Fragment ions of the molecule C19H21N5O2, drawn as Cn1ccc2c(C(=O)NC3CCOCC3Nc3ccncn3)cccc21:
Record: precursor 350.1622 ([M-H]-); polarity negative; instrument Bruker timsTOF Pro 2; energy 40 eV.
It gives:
94.042:100[C4H4N3-] 106.041:3[C5H4N3-] 130.066:16[C9H8N-] 146.075:11 172.078:5[C11H10NO-] 199.087:39[C12H11N2O-] 213.101:3 219.088:27[C10H11N4O2-] 332.152:2[C19H18N5O-] 350.162:26[C19H20N5O2-]
CCS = 190.1
